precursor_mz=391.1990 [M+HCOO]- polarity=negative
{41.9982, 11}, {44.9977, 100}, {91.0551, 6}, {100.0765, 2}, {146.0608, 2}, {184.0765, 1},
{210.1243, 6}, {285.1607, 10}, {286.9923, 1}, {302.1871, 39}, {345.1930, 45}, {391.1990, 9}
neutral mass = 346.2005
formula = C18H26N4O3
diagnostic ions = 41.9982 = cyanate
smiles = NC(=O)NC(Cc1ccccc1)C(=O)NCC1CN2CCCC2CO1
instrument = Orbitrap ID-X, MSn scans merged into one pseudo-MS2
collision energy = NCE 15/20/40/60 merged
